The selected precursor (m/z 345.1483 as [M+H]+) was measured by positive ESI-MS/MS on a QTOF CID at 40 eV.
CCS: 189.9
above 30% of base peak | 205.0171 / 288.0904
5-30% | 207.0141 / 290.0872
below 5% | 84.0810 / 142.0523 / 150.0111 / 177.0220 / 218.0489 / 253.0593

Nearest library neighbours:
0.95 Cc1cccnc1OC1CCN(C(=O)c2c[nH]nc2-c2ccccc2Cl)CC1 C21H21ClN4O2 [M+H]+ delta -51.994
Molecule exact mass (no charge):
344.1404
Provide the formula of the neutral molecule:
C18H21ClN4O
Fragmentation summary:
288.0904 C15H15ClN3O+, 205.0171 C10H6ClN2O+
Write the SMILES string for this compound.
O=C(c1cnn(-c2ccc(Cl)cc2)c1)N(CC1CCCN1)C1CC1
